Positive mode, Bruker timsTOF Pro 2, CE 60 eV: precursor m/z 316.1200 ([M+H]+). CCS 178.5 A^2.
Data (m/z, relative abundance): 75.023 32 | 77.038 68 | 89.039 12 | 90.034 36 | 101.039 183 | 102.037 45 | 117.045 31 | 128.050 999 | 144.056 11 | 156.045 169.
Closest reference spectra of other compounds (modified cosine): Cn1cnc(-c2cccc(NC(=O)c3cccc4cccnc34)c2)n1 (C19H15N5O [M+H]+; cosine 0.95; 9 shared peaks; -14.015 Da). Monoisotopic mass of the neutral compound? 315.1120. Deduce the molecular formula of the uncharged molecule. C18H13N5O. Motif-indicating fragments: 77.038 = phenyl. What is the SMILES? O=C(Nc1cccc(-c2nnc[nH]2)c1)c1cccc2cccnc12.
